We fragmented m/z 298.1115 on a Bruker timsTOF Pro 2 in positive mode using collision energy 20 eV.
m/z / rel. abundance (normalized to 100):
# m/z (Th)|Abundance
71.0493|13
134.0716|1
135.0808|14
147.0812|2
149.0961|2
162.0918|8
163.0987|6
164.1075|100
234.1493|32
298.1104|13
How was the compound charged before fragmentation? [M+H]+. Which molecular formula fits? C14H19NO4S. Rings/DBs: 6. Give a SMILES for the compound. COc1ccc2c(c1)CN(S(=O)(=O)C1CCOC1)CC2.
